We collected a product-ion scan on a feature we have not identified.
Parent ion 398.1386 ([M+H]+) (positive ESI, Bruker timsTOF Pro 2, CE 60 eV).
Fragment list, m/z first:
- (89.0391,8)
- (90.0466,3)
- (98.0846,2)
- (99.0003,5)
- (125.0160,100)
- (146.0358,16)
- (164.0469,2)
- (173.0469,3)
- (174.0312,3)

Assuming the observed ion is [M+H]+, M is 398.1386 - 1.0073 = 397.1313 Da.
Of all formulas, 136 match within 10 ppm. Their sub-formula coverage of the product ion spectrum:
C15H17F2N7O4 +0.8 ppm, 100%
C17H23N3O6S +1.4 ppm, 100%
C18H19N7O2S -1.9 ppm, 100%
C20H20ClN5O2 +1.9 ppm, 100%
C12H18F3N7O5 -2.1 ppm, 100%
Explained-intensity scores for C20H20ClN5O2 and C15H17F2N7O4 are indistinguishable; the molecular formula is C20H20ClN5O2 (+1.9 ppm, RDBE 13).
Interpretation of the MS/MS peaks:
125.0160 C7H6Cl+, loss of C13H15N5O2; chlorobenzyl
89.0391 C7H5+, loss of C13H16ClN5O2
Putative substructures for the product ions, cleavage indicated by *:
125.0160 *Cc1ccc(Cl)cc1
89.0391 *Cc1ccc(*)cc1
These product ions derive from O=C(c1cc2c(=O)[nH]cnc2cn1)N1CCCN(Cc2ccc(Cl)cc2)CC1, molecular formula C20H20ClN5O2.
